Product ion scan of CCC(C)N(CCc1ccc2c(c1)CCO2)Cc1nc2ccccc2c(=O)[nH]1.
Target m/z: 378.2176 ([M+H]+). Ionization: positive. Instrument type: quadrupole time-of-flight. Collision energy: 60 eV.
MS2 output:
mz | Intensity
:--- | :---
77.0391 | 3
79.0547 | 2
91.0546 | 31
103.0549 | 3
104.0622 | 3
107.0495 | 15
117.0703 | 8
119.0859 | 20
127.0547 | 6
128.0622 | 14
129.0695 | 7
131.0494 | 2
132.0571 | 12
147.0807 | 100
CCS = 187.2
